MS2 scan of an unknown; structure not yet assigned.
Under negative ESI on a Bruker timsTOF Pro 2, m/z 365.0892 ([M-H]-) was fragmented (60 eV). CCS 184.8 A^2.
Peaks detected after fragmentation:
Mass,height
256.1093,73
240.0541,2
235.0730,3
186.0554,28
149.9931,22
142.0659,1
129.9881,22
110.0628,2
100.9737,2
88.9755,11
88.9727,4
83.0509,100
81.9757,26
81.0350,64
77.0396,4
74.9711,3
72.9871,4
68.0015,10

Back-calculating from [M-H]-, 365.0892 + 1.0073 yields a neutral mass of 366.0965 Da.
Accurate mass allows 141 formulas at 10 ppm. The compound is C16H16F2N4O2S (+0.7 ppm, 10 rings plus double bonds).
Formulas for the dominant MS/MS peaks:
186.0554 C11H8NO2-, loss of C5H7F2N3S
149.9931 C3H2F2N3S-, loss of C13H13NO2
129.9881 C3HFN3S-, loss of C13H14FNO2
83.0509 C5H7O-, loss of C11H8F2N4OS
81.0350 C5H5O-, loss of C11H10F2N4OS
Putative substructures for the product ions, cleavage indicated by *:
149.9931 *Nc1nnc(C(F)F)s1
83.0509 *CCCCC(*)=O
81.0350 *CCCCC(*)=O
The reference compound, N(C(=O)C(c1ccccc1)N1CCCCC1=O)c1nnc(C(F)F)s1, has the formula C16H16F2N4O2S.
